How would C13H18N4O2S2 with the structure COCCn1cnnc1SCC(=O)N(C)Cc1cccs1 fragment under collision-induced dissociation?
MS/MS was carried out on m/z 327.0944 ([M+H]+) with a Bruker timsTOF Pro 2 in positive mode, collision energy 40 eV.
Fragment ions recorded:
mz_values = { 97.011, 200.050, 172.055, 107.073 };
intensity_values = { 100, 12, 6, 2 };
